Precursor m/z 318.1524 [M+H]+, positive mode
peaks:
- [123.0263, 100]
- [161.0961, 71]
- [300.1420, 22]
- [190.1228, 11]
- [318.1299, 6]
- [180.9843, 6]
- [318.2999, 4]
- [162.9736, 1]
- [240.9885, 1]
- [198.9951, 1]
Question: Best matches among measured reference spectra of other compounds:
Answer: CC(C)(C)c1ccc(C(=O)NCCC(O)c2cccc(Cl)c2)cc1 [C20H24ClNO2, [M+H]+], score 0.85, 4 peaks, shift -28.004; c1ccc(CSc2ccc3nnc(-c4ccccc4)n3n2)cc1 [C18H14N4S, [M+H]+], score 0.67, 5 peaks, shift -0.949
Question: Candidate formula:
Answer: C18H23NO2S
Question: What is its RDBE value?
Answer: 8
Question: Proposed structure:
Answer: c1(C(C)(C)C)ccc(C(=O)NCCC(O)c2cccs2)cc1
Question: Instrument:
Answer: Orbitrap ID-X
Question: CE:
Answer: 20% (normalized)
